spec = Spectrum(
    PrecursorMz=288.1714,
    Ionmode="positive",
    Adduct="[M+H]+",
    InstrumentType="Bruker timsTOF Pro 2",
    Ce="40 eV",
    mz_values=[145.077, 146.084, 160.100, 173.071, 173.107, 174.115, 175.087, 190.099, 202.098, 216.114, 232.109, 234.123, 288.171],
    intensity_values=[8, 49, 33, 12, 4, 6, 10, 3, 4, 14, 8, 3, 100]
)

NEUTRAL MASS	287.1634
PRECURSOR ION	C16H22N3O2+
FRAGMENTS	234.123 C12H16N3O2+, 232.109 C12H14N3O2+, 216.114 C12H14N3O+, 202.098 C11H12N3O+, 175.087 C10H11N2O+, 173.071 C10H9N2O+, 146.084 C9H10N2+, 145.077 C9H9N2+
FORMULA	C16H21N3O2
RDBE	8
GROUPS	amide; benzene ring; imidazole
SMILES	Cc1nc2ccc(C(=O)N3CCOCCC3C)cc2n1C
